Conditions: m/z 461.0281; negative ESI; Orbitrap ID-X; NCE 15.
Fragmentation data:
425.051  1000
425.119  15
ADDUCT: [M+Cl]-
NEUTRAL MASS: 426.0579
FORMULA: C21H19BrN2O3
SMILES: O=C(c1c[nH]c2ccc(Br)cc12)C1CCCN1C(=O)OCc1ccccc1
